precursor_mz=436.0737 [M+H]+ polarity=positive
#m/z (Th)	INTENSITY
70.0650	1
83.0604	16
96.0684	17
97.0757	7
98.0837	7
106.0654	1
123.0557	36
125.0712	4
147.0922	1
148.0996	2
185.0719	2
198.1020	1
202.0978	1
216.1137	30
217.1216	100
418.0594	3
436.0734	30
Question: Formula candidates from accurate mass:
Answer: C19H18ClN3O5S (+2.0 ppm), C19H18ClF4NO2S (-4.3 ppm), C15H27Cl2NO5S2 (-10.0 ppm); 304 CHNOPSFCl formulas within 10 ppm
Question: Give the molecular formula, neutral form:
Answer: C19H18ClN3O5S
Question: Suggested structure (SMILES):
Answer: Cc1c(N(C)S(=O)(=O)c2ccc(Cl)c(C(=O)O)c2)c(=O)n(-c2ccccc2)n1C
Question: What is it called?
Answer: 2-chloro-5-[(1,5-dimethyl-3-oxo-2-phenyl-2,3-dihydro-1H-pyrazol-4-yl)(methyl)sulfamoyl]benzoic acid
Question: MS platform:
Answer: Bruker timsTOF Pro 2
Question: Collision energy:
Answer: 20/40/60 eV combined
Question: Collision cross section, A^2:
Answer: 190.0
